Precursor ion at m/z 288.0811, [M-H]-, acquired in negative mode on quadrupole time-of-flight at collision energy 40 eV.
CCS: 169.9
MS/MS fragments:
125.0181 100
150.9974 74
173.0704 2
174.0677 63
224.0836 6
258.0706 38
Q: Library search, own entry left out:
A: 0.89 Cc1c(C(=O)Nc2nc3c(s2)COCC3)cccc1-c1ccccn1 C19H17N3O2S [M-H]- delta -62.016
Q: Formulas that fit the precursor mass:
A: C14H15N3O2S (-0.4 ppm), C8H21Cl2N5S (-3.8 ppm), C11H13F6NO (-6.1 ppm), C12H14F3N3S (+8.0 ppm); 39 CHNOPSFCl formulas within 10 ppm
Q: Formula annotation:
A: C14H15N3O2S
Q: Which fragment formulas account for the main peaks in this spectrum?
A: 258.0706 C13H12N3OS-; 150.9974 C6H3N2OS-; 125.0181 C5H5N2S-
Q: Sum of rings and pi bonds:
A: 9
Q: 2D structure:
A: s1c(NC(=O)c2ccncc2CC)nc2c1COCC2
